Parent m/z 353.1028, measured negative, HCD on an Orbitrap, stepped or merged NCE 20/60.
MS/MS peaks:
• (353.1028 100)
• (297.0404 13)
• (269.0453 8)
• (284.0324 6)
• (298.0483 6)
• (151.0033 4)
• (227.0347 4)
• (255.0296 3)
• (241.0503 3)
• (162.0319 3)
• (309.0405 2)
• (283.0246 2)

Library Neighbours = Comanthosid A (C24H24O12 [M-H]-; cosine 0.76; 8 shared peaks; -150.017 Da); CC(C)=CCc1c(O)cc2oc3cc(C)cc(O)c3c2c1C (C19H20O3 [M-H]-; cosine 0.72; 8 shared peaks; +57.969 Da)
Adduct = [M-H]-
Formula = C20H18O6
Precursor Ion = C20H17O6-
Fragments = 298.0483 C16H10O6-; 297.0404 C16H9O6-; 284.0324 C15H8O6-; 269.0453 C15H9O5-; 151.0033 C7H3O4-
Diagnostic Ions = 151.0033 = flavonoid A-ring RDA ion (1,3A-)
Np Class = Shikimates and Phenylpropanoids > Isoflavonoids > Isoflavones
Name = Glycyrrhisoflavone
Smiles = CC(C)=CCc1cc(-c2coc3cc(O)cc(O)c3c2=O)cc(O)c1O
Main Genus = Glycyrrhiza
